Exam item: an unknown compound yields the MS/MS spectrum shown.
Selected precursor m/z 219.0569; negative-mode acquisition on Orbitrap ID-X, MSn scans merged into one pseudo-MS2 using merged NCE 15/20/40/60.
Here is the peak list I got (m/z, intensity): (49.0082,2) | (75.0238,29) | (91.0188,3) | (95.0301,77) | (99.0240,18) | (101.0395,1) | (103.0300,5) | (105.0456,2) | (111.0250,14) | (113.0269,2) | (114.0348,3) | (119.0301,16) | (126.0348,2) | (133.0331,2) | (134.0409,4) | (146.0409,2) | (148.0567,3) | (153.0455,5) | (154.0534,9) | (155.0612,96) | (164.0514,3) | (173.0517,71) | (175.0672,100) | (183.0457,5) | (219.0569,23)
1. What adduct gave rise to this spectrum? [M-H]-
2. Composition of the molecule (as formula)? C11H9FN2O2
3. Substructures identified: carboxylic acid; benzene ring; imidazole; aryl fluoride
4. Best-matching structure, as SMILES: Cn1cncc1-c1cc(F)ccc1C(=O)O
